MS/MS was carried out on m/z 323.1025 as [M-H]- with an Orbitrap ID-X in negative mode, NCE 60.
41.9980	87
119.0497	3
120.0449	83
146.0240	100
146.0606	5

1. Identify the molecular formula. C18H16N2O4
2. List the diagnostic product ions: 41.9980 = cyanate
3. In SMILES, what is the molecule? O=C1c2ccccc2C(O)N1CCN1C(=O)c2ccccc2C1O
